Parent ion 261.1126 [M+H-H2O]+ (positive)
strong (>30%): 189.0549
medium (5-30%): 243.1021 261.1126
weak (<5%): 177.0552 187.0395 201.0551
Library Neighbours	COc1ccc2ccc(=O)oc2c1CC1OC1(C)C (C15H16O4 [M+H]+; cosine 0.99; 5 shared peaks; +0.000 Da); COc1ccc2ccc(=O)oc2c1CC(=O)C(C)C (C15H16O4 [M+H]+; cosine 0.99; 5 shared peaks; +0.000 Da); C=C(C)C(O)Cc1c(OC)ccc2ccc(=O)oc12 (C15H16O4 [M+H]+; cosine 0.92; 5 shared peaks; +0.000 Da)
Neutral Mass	278.1154
Candidate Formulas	C15H18O5 (+1.7 ppm), C13H20F2O2S (+2.4 ppm), C8H16ClFN8 (-4.2 ppm); 11 CHNOPSFCl formulas within 5 ppm
Formula	C15H18O5
Precursor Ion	C15H17O4+
Fragments	243.1021 C15H15O3+, 189.0549 C11H9O3+
Class	Coumarins and derivatives
Groups	alcohol, methoxy, benzene ring
Smiles	COc1ccc2ccc(=O)oc2c1CC(O)C(C)(C)O
Name	Meranzin
Instrument	Orbitrap ID-X
Collision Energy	20% (normalized)
